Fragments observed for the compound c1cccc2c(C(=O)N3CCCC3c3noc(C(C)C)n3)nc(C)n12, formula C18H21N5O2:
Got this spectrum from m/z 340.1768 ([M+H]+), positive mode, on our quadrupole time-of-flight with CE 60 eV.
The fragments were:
- 159.056;98
- 131.061;100
- 119.037;25
- 105.045;42
- 104.050;19
- 90.034;22
- 78.034;7
CCS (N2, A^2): 180.8
